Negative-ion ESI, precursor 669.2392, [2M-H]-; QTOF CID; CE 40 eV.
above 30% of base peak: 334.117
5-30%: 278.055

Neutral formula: C17H16F3N3O
Which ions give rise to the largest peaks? 334.117 C17H15F3N3O-; 278.055 C13H7F3N3O-
Assigned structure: CC(C)(C)n1cc(C#N)cc1NC(=O)c1ccccc1C(F)(F)F
